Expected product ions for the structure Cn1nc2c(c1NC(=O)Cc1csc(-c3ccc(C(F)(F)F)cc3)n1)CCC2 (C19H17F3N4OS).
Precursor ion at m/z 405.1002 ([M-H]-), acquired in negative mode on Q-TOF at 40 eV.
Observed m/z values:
≤ 5 %: 134.0713 [C7H8N3-] / 222.0197 [C11H6F2NS-]
5–30 %: 68.9813 / 96.9756 / 234.0707 / 405.1002 [C19H16F3N4OS-]
> 30 %: 70.9972 / 136.0878 [C7H10N3-] / 242.0257 [C11H7F3NS-] / 268.0060 [C12H5F3NOS-]
CCS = 203.9
